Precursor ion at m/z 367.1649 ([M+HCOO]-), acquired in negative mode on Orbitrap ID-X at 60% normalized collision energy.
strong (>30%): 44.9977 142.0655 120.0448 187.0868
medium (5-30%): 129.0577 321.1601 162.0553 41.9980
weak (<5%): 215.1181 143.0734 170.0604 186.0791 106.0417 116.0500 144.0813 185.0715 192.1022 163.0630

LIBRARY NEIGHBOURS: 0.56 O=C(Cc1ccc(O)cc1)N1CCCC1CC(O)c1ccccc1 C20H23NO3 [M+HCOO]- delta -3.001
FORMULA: C20H22N2O2
PRECURSOR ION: C21H23N2O4-
NAME: N-[(4-ETHOXYPHENYL)METHYL]-3-(1H-INDOL-4-YL)PROPANAMIDE
SMILES: CCOc1ccc(CNC(=O)CCc2cccc3[nH]ccc23)cc1
